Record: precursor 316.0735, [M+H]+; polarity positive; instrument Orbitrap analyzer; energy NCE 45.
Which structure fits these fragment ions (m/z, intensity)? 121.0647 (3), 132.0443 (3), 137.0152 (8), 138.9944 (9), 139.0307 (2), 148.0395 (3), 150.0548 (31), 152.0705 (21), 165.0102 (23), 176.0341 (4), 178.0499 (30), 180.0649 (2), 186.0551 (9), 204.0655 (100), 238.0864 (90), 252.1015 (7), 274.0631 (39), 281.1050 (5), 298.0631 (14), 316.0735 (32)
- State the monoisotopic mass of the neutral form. 315.0662
- What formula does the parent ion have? C17H15ClNO3+
- List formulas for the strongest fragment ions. 298.0631 C17H13ClNO2+, 274.0631 C15H13ClNO2+, 238.0864 C15H12NO2+, 204.0655 C11H10NO3+, 178.0499 C9H8NO3+, 165.0102 C9H6ClO+, 152.0705 C8H10NO2+, 150.0548 C8H8NO2+
- Which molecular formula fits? C17H14ClNO3
- Propose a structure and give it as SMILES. O=C1CC(c2ccccc2Cl)c2cc3c(cc2N1)OCCO3
